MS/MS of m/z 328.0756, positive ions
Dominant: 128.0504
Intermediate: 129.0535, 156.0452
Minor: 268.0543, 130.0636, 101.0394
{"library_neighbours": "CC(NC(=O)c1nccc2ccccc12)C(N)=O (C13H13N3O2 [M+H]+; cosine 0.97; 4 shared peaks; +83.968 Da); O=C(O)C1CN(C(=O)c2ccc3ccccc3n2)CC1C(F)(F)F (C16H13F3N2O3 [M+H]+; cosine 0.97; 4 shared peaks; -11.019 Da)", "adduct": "[M+H]+", "formula": "C16H13N3O3S", "smiles": "c1ccc2ccc(C(=O)Nc3nc(CC(=O)OC)cs3)nc2c1", "instrument": "Bruker timsTOF Pro 2", "collision_energy": "40 eV", "ccs": "175.5"}
